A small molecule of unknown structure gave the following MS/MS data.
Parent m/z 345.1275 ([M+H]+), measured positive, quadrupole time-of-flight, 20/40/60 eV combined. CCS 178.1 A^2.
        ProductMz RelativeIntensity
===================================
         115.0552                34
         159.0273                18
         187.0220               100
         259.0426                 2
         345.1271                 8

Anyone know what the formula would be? C18H20N2O3S. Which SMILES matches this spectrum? c1ccc(-c2cscc2C(=O)N2CCN(C(=O)C(C)O)CC2)cc1.
